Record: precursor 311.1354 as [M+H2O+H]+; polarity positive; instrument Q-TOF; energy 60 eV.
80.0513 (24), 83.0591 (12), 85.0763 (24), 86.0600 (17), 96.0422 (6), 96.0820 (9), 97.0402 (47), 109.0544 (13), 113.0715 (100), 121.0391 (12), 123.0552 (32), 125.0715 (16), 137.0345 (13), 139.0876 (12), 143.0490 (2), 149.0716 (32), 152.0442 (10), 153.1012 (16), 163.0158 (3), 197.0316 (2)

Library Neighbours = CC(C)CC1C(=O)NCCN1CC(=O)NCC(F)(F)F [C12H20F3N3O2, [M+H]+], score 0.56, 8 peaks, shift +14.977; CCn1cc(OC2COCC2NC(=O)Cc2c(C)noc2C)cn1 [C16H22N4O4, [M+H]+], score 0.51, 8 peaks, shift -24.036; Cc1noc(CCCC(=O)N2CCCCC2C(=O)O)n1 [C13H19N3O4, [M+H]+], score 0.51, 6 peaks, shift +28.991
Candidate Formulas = C13H16N4O4 (+1.4 ppm), C11H18F2N4OS (+2.1 ppm), C8H17ClN8O2 (+4.3 ppm), C15H23Cl2F (+5.0 ppm), C14H17FN4S (+6.0 ppm); 25 CHNOPSFCl formulas within 10 ppm
Formula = C13H16N4O4
Precursor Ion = C13H19N4O5+
Fragments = 149.0716 C8H9N2O+; 123.0552 C6H7N2O+; 113.0715 C5H9N2O+; 97.0402 C4H5N2O+; 80.0513 C5H6N+
Smiles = CCn1cc(OC2COCC2NC(=O)c2cnco2)cn1
